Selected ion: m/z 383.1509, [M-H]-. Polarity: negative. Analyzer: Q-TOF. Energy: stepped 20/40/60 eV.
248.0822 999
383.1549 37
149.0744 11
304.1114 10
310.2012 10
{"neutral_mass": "384.1586", "candidate_formulas": "C23H20N4O2 (-1.2 ppm), C8H21F5N10S (-2.5 ppm), C14H26ClF5N2O2 (-5.5 ppm), C17H28ClF3N2S (-8.3 ppm), C10H22ClFN10O3 (+8.6 ppm); 103 CHNOPSFCl formulas within 10 ppm", "formula": "C23H20N4O2", "smiles": "Cc1cc(C)c(CNC(=O)c2cc(-c3ccncc3)nc3ccccc23)c(=O)[nH]1"}
